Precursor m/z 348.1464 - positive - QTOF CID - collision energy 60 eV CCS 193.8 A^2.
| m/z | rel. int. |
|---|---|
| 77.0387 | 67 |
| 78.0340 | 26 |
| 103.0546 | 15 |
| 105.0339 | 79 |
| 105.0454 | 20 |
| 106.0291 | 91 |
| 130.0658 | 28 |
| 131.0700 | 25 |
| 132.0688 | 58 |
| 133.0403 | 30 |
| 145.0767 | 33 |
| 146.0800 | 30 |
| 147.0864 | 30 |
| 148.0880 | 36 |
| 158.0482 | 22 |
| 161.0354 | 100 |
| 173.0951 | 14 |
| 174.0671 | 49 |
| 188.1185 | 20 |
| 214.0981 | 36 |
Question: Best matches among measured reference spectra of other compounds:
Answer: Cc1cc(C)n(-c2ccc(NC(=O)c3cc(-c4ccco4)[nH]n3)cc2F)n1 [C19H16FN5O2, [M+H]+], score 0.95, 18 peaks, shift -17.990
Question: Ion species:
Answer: [M+H]+
Question: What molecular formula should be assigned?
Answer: C19H17N5O2
Question: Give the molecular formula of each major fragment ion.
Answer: 214.0981 C12H12N3O+, 188.1185 C11H14N3+, 161.0354 C8H5N2O2+, 133.0403 C7H5N2O+, 105.0454 C6H5N2+, 105.0339 C7H5O+, 78.0340 C5H4N+, 77.0387 C6H5+
Question: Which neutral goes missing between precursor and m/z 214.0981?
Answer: C7H6N2O
Question: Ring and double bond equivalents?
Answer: 14
Question: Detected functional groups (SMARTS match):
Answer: amide, benzene ring, furan, pyrazole
Question: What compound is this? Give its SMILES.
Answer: Cc1cc(C)n(-c2ccc(NC(=O)c3cc(-c4ccco4)[nH]n3)cc2)n1
